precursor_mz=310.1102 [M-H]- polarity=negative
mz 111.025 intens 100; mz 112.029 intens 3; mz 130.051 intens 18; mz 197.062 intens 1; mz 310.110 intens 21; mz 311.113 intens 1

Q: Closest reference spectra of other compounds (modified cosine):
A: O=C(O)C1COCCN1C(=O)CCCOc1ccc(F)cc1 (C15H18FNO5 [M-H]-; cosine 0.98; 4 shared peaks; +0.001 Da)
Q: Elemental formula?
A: C15H18FNO5
Q: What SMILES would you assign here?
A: O=C(O)C1COCCN1C(=O)CCCOc1ccccc1F
Q: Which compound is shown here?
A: 4-[4-(2-fluorophenoxy)butanoyl]morpholine-3-carboxylic acid
Q: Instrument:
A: Bruker timsTOF Pro 2
Q: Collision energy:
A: 20 eV
Q: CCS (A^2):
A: 172.3
